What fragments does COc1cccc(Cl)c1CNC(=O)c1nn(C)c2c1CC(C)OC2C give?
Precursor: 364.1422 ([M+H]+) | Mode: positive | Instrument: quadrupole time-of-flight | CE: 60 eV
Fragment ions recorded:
Large (over 30%): m/z 125.0159
Medium (5 to 30%): m/z 89.0391 99.0004 149.0720 155.0270
Small (up to 5%): m/z 91.0546 127.0316 193.0979
